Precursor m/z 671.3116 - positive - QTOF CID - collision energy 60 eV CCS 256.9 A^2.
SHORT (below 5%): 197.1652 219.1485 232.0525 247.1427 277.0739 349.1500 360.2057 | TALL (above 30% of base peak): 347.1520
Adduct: [2M+Na]+
Neutral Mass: 324.1620
Formula: C15H24N4O2S
Fragments: 197.1652 C11H21N2O+
Groups: amide; tertiary amine; pyrrolidine; thiazole
Smiles: CCC(C)(C)NC(=O)CN1CCCC1C(=O)Nc1nccs1
Name: 1-{[(2-methylbutan-2-yl)carbamoyl]methyl}-N-(1,3-thiazol-2-yl)pyrrolidine-2-carboxamide
